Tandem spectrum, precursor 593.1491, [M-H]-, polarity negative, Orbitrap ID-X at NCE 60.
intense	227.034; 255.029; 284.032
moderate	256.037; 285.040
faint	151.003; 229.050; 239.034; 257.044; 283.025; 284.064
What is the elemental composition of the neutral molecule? C27H30O15
Structure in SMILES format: CC1OC(OC2C(Oc3c(-c4ccc(O)cc4)oc4cc(O)cc(O)c4c3=O)OC(CO)C(O)C2O)C(O)C(O)C1O
Record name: Kaempferol-3-glucorhamnoside
From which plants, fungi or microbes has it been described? Ginkgo biloba, Clitoria ternatea, Allium ursinum, Mallotus metcalfianus, among others
